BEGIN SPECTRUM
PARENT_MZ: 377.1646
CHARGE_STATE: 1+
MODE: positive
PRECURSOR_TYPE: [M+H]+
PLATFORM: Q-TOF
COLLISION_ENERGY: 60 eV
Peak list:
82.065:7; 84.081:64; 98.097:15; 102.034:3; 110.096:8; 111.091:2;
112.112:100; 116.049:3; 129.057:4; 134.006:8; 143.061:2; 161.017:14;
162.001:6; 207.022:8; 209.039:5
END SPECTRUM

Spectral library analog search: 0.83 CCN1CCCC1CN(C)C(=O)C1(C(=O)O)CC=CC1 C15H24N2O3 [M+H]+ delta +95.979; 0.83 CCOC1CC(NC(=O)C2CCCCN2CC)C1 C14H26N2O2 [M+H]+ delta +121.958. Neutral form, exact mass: 376.1569. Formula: C18H24N4O3S. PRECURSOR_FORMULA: C18H25N4O3S+. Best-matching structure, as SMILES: CCN1CCCC1CN(C)C(=O)c1nccc2c(S(N)(=O)=O)cccc12.
